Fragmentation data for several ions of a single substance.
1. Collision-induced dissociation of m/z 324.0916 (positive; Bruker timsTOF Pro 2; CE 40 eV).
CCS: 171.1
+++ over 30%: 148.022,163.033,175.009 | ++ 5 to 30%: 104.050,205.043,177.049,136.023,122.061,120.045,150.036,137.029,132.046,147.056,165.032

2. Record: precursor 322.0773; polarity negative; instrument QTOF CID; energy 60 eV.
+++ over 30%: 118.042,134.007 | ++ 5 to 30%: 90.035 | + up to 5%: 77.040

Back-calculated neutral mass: 323.0843 from 324.0916 as [M+H]+; 323.0846 from 322.0773 as [M-H]-.
FORMULA: C16H13N5OS
FRAGMENTS: from the [M+H]+ precursor, 205.043 C10H9N2OS+; 177.049 C9H9N2S+; 163.033 C8H7N2S+; 148.022 C8H6NS+; 136.023 C7H6NS+
SMILES: O=C(Cn1nnc2ccccc21)NCc1nc2ccccc2s1
